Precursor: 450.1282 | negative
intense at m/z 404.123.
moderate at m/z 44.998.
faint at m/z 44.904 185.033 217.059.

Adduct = [M+HCOO]-
Formula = C20H18F3N3O3
Precursor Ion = C21H19F3N3O5-
Neutral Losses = CH2O2 (formic acid from the adduct) to 404.123
Groups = amide; benzene ring; imidazole; trifluoromethyl
Name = N-[(3,4-DIHYDRO-2H-1,5-BENZODIOXEPIN-7-YL)METHYL]-2-[2-(TRIFLUOROMETHYL)-1H-1,3-BENZODIAZOL-1-YL]ACETAMIDE
Smiles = O=C(Cn1c(C(F)(F)F)nc2ccccc21)NCc1ccc2c(c1)OCCCO2
Instrument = Orbitrap ID-X
Collision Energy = NCE 15
